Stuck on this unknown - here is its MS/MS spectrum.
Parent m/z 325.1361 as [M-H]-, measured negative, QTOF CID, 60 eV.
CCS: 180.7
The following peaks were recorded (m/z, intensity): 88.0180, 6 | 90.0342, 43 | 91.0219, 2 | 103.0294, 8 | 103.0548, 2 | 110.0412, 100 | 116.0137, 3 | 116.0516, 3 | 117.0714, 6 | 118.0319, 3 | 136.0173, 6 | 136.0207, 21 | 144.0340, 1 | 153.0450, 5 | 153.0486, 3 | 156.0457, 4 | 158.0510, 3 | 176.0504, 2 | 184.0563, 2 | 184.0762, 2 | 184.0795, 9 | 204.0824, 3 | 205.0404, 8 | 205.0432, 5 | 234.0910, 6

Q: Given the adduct [M-H]-, what is the neutral mass? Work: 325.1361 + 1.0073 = 326.1434 Da.
My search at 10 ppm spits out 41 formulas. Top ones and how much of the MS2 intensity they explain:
C19H19FN2O2 +1.0 ppm, 100%
C12H16F2N8O +5.7 ppm, 92%
C14H22N4O3S +6.5 ppm, 91%
C15H15FN8 +9.2 ppm, 90%
Peak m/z 205.0432 is consistent with C10H6FN2O2-, a subformula of C19H19FN2O2 but not of C12H16F2N8O.
Formula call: C19H19FN2O2 | +1.0 ppm | RDBE 11
Proposed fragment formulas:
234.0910 C16H12NO-, loss of C3H6FNO
205.0432 C10H6FN2O2-, loss of C9H12
136.0207 C7H3FNO-, loss of C12H15NO
117.0714 C9H9-, loss of C10H9FN2O2
110.0412 C6H5FN-, loss of C13H13NO2
103.0294 C6H3N2-, loss of C13H15FO2
90.0342 C6H4N-, loss of C13H14FNO2
88.0180 C6H2N-, loss of C13H16FNO2
Substructures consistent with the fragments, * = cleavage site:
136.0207 *c1ccc(F)c(C(N)=O)c1
110.0412 *Nc1ccc(F)c(*)c1
Assigned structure NC(=O)c1cc(NC(=O)C2(Cc3ccccc3)CCC2)ccc1F; molecular formula C19H19FN2O2.
